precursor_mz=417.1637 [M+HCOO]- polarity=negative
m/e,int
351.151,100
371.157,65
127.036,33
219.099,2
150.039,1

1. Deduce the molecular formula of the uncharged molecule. C21H22F2N2O2
2. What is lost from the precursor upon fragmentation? CH2O2 (formic acid from the adduct) to 371.157
3. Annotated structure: c1ccc(CCC(=O)N2CCC(NC(=O)Cc3cccc(F)c3F)C2)cc1
4. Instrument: Bruker timsTOF Pro 2
5. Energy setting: 20 eV
6. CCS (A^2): 200.7
